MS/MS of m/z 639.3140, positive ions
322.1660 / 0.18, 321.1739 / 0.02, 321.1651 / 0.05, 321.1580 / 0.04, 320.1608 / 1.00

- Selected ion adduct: [2M+H]+
- Neutral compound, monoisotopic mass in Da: 319.1532
- Neutral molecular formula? C16H21N3O4
- Formula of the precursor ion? C32H43N6O8+
- Main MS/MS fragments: 320.1608 C16H22N3O4+
- Which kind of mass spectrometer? Bruker timsTOF Pro 2
- Energy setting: 20 eV
- CCS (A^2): 241.5
